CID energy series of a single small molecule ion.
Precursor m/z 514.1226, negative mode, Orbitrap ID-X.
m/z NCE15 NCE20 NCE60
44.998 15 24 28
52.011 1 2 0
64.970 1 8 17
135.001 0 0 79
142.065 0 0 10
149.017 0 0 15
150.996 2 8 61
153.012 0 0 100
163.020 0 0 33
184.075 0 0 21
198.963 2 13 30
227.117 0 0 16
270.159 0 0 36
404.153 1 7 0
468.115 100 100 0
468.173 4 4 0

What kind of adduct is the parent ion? [M+HCOO]-. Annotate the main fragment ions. 468.115 C22H22N5O3S2-; 135.001 C6H3N2S-; 64.970 HO2S-. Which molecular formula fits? C22H23N5O3S2. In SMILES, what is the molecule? O=C(CCCc1c[nH]c2ccccc12)N1CCN(S(=O)(=O)c2cccc3nsnc23)CC1.
